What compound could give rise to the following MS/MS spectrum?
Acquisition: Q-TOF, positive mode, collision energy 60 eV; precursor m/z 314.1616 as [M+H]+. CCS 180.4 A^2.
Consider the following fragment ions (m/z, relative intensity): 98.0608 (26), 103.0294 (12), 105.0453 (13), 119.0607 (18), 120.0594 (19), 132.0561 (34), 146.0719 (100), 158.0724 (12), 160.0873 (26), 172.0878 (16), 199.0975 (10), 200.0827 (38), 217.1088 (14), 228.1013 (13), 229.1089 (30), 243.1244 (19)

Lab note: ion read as [M+H]+, so M = 314.1616 - 1.0073 = 313.1543 Da.
Searched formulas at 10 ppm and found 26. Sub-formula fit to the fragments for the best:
C16H19N5O2 +1.4 ppm, 95%
C16H27NOS2 +2.9 ppm, 70%
C14H24N3O3P -3.8 ppm, 76%
C11H20ClN9 +4.2 ppm, 74%
C14H18F3N5 +9.2 ppm, 86%
Result: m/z 98.0608 explained (C5H8NO+, C16H19N5O2); not explained (C14H18F3N5).
Fragment-based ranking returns C16H19N5O2; error = +1.4 ppm, RDBE = 10.
Subformula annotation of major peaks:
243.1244 C13H15N4O+, loss of C3H5NO
229.1089 C12H13N4O+, loss of C4H7NO
200.0827 C11H10N3O+, loss of C5H10N2O
160.0873 C9H10N3+, loss of C7H10N2O2
146.0719 C8H8N3+, loss of C8H12N2O2
132.0561 C7H6N3+, loss of C9H14N2O2
98.0608 C5H8NO+, loss of C11H12N4O
Proposed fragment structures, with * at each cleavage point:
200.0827 *c1ccc(-c2nc(CC)cc(=O)[nH]2)cn1
98.0608 *CCN(C)C(=O)C*
The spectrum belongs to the C16H19N5O2 compound c1nc(N2CCN(C)C(=O)C2)ccc1-c1nc(CC)cc(=O)[nH]1.
Isomers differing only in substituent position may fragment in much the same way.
